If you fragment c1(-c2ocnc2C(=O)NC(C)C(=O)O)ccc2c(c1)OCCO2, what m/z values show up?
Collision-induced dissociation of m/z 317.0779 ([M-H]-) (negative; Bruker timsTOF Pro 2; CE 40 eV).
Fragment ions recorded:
> 30 % | 146.0248 [C8H4NO2-] / 174.0201 [C9H4NO3-]
5–30 % | 118.0299 / 144.0453 [C9H6NO-] / 172.0408 [C10H6NO2-] / 174.0548 [C10H8NO2-] / 202.0156 [C10H4NO4-] / 202.0511 [C11H8NO3-]
≤ 5 % | 76.0195 / 120.0468 / 217.0613 [C11H9N2O3-] / 245.0548 [C12H9N2O4-]
